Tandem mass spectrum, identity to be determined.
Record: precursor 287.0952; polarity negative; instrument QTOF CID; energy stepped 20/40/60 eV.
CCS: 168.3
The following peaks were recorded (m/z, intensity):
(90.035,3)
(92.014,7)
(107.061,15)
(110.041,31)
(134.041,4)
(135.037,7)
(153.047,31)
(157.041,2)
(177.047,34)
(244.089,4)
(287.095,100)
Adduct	[M-H]-
Neutral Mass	288.1023
Fragments	153.047 C7H6FN2O-, 110.041 C6H5FN-, 107.061 C6H7N2-
Formula	C14H13FN4O2
Rdbe	10
Groups	amide, benzene ring, pyrazole, aryl fluoride
Smiles	NC(=O)c1ccc(NC(=O)c2cc(C3CC3)[nH]n2)cc1F
Name	N-(4-carbamoyl-3-fluorophenyl)-5-cyclopropyl-1H-pyrazole-3-carboxamide
